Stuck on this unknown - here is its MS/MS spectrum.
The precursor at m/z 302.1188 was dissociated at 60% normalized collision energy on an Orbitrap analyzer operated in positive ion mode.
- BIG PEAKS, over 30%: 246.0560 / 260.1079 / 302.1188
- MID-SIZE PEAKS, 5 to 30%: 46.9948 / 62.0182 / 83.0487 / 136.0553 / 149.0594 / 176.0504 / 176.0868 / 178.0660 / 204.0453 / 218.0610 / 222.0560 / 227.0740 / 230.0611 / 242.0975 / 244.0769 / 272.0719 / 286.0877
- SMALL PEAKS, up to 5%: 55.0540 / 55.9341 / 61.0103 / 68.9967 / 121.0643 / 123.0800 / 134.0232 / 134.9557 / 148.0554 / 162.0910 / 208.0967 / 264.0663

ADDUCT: [M+H]+
FORMULA: C17H16FNO3
SMILES: CC1(C)CC(=O)c2c(O)cc(=O)n(-c3ccc(F)cc3)c2C1
